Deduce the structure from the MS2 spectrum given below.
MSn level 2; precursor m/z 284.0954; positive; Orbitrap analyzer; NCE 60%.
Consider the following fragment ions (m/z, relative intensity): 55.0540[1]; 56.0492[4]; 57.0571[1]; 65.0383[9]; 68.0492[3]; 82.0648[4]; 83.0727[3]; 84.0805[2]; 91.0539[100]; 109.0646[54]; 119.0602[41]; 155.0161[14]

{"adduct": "[M+H]+", "neutral_mass": "283.0878", "formula": "C13H17NO4S", "rdbe": "6", "groups": "carboxylic acid; sulfonamide; benzene ring; piperidine", "smiles": "Cc1ccc(S(=O)(=O)N2CCCC(C(=O)O)C2)cc1"}
